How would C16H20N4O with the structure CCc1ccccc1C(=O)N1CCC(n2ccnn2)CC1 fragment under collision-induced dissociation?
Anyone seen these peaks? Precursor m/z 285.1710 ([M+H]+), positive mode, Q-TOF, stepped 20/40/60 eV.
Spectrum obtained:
77.0401 9
79.0556 9
91.0553 3
103.0553 9
105.0709 25
115.0554 6
133.0658 100
216.1389 5
285.1715 3
CCS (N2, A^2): 165.8
